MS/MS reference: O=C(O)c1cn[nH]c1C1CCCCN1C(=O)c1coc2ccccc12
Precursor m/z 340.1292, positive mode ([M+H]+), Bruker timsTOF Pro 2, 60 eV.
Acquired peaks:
145.029 100 C9H5O2+
117.034 8 C8H5O+
89.039 38 C7H5+
